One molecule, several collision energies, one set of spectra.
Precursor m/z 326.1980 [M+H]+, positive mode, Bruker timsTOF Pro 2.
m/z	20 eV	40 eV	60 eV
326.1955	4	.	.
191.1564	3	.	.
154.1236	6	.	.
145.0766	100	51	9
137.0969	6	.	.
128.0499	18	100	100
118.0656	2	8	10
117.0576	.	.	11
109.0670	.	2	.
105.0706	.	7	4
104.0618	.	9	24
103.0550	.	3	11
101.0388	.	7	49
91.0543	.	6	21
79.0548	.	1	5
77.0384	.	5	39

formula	C18H23N5O
smiles	CC(NC1C2CCOC2C12CCC2)c1ccc(-n2cnnn2)cc1
